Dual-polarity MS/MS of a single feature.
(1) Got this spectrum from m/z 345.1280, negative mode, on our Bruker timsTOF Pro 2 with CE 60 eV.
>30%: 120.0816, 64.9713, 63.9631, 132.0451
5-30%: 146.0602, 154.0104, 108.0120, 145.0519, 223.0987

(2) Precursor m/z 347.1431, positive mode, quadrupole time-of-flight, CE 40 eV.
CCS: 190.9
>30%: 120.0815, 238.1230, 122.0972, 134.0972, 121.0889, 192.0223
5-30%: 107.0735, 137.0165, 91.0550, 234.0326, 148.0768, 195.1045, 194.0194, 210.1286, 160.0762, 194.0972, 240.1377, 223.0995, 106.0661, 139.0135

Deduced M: 346.1353 from 345.1280 as [M-H]-; 346.1358 from 347.1431 as [M+H]+.
1. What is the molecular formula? C18H22N2O3S
2. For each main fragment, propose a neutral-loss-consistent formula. from the [M+H]+ precursor, 238.1230 C16H16NO+; 134.0972 C9H12N+; 122.0972 C8H12N+; 121.0889 C8H11N+; 120.0815 C8H10N+
3. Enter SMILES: c1cc(N(C)C(=O)Cc2ccc(S(=O)(=O)NCC)cc2)ccc1C
4. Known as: 2-[4-(ethylsulfamoyl)phenyl]-N-methyl-N-(4-methylphenyl)acetamide
